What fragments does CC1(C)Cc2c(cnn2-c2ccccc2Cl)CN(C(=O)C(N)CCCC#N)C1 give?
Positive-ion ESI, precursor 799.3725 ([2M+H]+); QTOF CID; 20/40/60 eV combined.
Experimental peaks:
> 97.0767 3%
> 205.0534 9%
> 276.1262 11%
> 400.1906 100%
CCS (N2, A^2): 275.3
